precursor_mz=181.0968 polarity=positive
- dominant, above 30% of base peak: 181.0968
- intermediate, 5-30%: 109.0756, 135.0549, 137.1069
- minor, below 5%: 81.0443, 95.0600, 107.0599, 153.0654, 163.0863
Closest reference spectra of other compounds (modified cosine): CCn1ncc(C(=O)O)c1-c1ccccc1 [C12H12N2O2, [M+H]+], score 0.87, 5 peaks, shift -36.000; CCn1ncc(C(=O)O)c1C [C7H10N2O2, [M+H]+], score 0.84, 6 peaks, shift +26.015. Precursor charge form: [M+H]+. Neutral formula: C9H12N2O2. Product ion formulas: 153.0654 C7H9N2O2+, 137.1069 C8H13N2+, 135.0549 C7H7N2O+, 109.0756 C6H9N2+, 81.0443 C4H5N2+. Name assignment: 5-cyclopropyl-1-ethyl-1H-pyrazole-4-carboxylic acid. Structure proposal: c1nn(CC)c(C2CC2)c1C(=O)O. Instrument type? Orbitrap ID-X. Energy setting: NCE 20.
